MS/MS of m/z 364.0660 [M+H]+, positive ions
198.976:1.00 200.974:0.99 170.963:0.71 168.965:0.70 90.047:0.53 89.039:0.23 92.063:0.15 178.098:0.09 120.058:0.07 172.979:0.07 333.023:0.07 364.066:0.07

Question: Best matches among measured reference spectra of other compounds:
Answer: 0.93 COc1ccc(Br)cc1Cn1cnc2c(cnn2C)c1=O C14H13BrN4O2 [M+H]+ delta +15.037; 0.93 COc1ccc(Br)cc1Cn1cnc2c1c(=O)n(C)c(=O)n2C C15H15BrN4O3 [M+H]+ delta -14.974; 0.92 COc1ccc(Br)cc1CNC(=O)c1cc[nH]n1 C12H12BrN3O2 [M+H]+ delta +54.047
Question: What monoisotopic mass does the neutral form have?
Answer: 363.0582
Question: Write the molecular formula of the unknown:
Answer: C16H18BrN3O2
Question: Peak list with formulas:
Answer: 333.023 C15H14BrN2O2+; 198.976 C8H8BrO+; 178.098 C9H12N3O+; 168.965 C7H6Br+; 120.058 C6H6N3+; 92.063 C7H8+; 90.047 C7H6+; 89.039 C7H5+
Question: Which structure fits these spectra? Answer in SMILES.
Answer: COc1ccc(Br)cc1CN(C)C(=O)c1cc(C2CC2)[nH]n1
Question: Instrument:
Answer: Bruker timsTOF Pro 2
Question: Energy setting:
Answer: stepped 20/40/60 eV
Question: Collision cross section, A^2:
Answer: 177.3
